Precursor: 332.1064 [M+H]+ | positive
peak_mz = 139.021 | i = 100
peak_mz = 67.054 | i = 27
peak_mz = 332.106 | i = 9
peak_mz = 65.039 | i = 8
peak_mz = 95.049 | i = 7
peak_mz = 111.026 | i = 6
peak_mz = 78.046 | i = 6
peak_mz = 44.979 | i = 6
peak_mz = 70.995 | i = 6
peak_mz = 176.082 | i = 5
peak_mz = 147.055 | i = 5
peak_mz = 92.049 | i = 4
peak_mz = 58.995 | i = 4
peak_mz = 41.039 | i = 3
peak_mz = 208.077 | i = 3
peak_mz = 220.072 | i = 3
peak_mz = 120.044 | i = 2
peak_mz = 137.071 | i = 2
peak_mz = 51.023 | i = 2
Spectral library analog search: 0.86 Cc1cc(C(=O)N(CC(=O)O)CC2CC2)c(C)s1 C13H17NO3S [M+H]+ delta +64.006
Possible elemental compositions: C16H17N3O3S (+0.2 ppm), C11H20F3N3OS2 (-2.6 ppm), C11H12F3N7O2 (-4.0 ppm); 35 CHNOPSFCl formulas within 5 ppm
Formula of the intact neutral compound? C16H17N3O3S
Number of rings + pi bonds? 10
Substructure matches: amide; pyrrolidine; thiophene
SMILES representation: Cc1cc(C)c(C(=O)N2CC3CC2C3c2ocnc2C(N)=O)s1
Which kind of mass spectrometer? Orbitrap ID-X, MSn scans merged into one pseudo-MS2
Collision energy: stepped or merged NCE 15/20/40/60
